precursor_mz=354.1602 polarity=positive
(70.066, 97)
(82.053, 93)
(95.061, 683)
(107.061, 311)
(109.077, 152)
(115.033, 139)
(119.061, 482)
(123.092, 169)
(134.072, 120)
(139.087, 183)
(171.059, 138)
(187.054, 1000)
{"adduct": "[M+H]+", "candidate_formulas": "C15H23N5O3S (+2.2 ppm), C12H21F2N5O5 (+5.2 ppm), C15H23F4N3S (-5.5 ppm), C18H25FNO3P (-7.6 ppm), C15H20FN5O4 (+8.5 ppm); 53 CHNOPSFCl formulas within 10 ppm", "formula": "C15H23N5O3S", "fragments": "171.059 C7H11N2OS+; 139.087 C7H11N2O+; 123.092 C7H11N2+; 119.061 C7H7N2+; 115.033 C4H7N2S+; 109.077 C6H9N2+; 107.061 C6H7N2+; 95.061 C5H7N2+", "diagnostic_ions": "70.066 = pyrrolinium (proline/pyrrolidine immonium)", "smiles": "CCn1nc(C)c(S(=O)(=O)N2CC(OC)CC2c2ncc[nH]2)c1C", "name": "1-ethyl-4-{[(4R)-2-(1H-imidazol-2-yl)-4-methoxypyrrolidin-1-yl]sulfonyl}-3,5-dimethyl-1H-pyrazole", "instrument": "Bruker timsTOF Pro 2", "collision_energy": "60 eV", "ccs": "177.4"}
